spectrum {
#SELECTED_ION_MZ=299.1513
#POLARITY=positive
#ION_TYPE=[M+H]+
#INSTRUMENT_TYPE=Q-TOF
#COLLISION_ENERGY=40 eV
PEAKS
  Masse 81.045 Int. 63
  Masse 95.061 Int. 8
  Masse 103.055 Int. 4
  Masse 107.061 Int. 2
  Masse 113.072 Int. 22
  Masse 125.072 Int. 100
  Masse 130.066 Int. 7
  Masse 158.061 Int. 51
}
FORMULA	C16H18N4O2
SMILES	Cc1ccc2cc(C(=O)NCc3cnn(CCO)c3)[nH]c2c1
